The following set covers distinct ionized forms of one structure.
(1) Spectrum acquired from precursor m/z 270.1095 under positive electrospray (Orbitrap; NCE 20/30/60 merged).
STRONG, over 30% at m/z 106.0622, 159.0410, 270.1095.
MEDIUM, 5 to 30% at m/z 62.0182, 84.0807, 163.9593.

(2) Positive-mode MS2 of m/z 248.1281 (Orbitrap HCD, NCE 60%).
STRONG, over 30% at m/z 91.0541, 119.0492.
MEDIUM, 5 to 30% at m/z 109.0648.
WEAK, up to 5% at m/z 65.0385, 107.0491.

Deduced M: 247.1203 from 270.1095 as [M+Na]+; 247.1208 from 248.1281 as [M+H]+.
Formula: C14H17NO3
Fragments: from the [M+Na]+ precursor, 106.0622 C5H9NNa+; 84.0807 C5H10N+
Smiles: c1(C(=O)N2CCCCC2C(=O)O)ccccc1C
Name: 1-(2-METHYLBENZOYL)PIPERIDINE-2-CARBOXYLIC ACID
